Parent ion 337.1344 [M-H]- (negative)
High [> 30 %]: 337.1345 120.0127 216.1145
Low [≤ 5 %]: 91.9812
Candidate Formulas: C15H22N4O3S (+1.2 ppm), C14H24ClFN2O4 (+2.4 ppm), C13H24F5O2P (-5.1 ppm), C11H24ClN6O2P (+8.8 ppm); 52 CHNOPSFCl formulas within 10 ppm
Formula: C15H22N4O3S
Fragments: 216.1145 C12H14N3O-; 120.0127 C3H6NO2S-; 91.9812 CH2NO2S-
Smiles: O=C(c1n[nH]c2c1CCC2)N1CCCC(N2CCCS2(=O)=O)C1
Instrument: Bruker timsTOF Pro 2
Collision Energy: 20 eV
Ccs: 178.5
